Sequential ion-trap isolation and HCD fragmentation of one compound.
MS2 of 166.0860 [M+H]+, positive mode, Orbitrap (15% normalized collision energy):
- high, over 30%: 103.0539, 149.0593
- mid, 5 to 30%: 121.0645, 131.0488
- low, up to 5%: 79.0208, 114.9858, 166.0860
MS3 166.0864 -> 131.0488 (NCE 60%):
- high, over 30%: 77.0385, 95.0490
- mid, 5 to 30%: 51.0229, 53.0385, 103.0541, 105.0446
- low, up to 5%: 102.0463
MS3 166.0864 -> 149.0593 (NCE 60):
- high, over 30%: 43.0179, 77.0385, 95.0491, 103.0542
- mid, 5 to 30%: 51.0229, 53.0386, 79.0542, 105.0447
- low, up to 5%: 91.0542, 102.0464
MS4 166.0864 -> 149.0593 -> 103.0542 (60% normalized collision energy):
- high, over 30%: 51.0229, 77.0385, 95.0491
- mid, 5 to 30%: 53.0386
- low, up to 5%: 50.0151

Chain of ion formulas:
C9H12NO2+ -(H5NO)-> C9H7O+
C9H12NO2+ -(H3N)-> C9H9O2+ -(CH2O2)-> C8H7+
{"formula": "C9H11NO2", "smiles": "CC(N)(C(=O)O)c1ccccc1"}
